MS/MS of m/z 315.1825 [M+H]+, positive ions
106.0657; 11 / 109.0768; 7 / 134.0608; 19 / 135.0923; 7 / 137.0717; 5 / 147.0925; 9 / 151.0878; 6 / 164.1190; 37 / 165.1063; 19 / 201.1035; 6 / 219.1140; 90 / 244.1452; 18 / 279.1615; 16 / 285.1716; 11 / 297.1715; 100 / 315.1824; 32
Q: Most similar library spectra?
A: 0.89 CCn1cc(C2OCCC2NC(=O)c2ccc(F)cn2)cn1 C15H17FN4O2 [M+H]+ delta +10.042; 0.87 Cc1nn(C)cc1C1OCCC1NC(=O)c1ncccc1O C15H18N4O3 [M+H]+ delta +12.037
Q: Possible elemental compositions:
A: C10H22N10S (+0.8 ppm), C17H22N4O2 (+3.0 ppm), C13H27FO7 (+3.6 ppm), C9H27ClN8S (-5.0 ppm), C12H23ClN8 (+5.7 ppm); 28 CHNOPSFCl formulas within 10 ppm
Q: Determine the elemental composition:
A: C17H22N4O2
Q: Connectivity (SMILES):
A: Cc1cnc(C(=O)NC2CCOC2c2cn(C)nc2C)cc1C
Q: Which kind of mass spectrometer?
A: Bruker timsTOF Pro 2
Q: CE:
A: 20 eV
Q: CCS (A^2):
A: 183.1
